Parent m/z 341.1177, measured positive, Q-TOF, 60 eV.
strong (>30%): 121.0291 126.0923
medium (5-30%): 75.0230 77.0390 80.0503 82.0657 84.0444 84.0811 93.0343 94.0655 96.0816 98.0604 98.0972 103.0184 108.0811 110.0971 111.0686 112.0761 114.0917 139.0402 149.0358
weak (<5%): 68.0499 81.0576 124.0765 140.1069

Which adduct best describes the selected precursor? [M+H]+. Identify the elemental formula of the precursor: C15H21N2O5S+. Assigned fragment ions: 126.0923 C7H12NO+, 121.0291 C7H5O2+, 111.0686 C6H9NO+, 96.0816 C6H10N+, 93.0343 C6H5O+. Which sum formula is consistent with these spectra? C15H20N2O5S. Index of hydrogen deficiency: 7. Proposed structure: O=C(O)c1ccc(S(=O)(=O)NCC2CN(C3CC3)CCO2)cc1.
